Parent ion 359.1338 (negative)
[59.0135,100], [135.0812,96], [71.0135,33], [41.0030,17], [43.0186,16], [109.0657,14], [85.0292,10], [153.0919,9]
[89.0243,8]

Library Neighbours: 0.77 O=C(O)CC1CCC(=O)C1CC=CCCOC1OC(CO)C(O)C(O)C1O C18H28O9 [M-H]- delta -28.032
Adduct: [M-H]-
Neutral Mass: 360.1420
Formula: C16H24O9
Class: Lipids and lipid-like molecules > Prenol lipids > Terpene glycosides
Np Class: Terpenoids; Monoterpenoids; Iridoids monoterpenoids
Groups: carboxylic acid, alcohol, glycoside
Smiles: CC1CCC2C(C(=O)O)=COC(OC3OC(CO)C(O)C(O)C3O)C12
Reported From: Argylia radiata, Nepeta cataria and others
Instrument: Orbitrap ID-X
Collision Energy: NCE 60
